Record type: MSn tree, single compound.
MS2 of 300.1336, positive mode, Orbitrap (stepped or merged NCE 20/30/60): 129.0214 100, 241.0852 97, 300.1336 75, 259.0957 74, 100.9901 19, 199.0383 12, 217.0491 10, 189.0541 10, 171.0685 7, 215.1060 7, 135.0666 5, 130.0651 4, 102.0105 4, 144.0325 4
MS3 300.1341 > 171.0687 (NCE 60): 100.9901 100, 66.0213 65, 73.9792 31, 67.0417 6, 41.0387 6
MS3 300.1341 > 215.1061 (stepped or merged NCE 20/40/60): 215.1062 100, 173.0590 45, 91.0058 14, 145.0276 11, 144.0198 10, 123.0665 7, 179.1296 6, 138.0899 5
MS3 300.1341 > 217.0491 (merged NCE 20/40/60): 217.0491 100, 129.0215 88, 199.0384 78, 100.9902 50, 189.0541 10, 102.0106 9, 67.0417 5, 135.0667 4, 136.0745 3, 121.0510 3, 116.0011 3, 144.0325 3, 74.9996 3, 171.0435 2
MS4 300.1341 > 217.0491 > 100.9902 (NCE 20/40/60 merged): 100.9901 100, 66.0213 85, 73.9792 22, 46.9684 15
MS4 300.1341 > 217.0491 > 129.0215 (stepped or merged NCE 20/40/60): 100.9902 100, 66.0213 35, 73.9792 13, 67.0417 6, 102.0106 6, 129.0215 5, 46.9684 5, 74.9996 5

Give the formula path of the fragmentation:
C11H19ClN7O+ -(C2H3N3O)-> C9H16ClN4+
{"adduct": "[M+H]+", "formula": "C11H18ClN7O", "smiles": "CCN(c1nc(N)c(C(=O)N=C(N)N)nc1Cl)C(C)C", "name": "EIPA"}
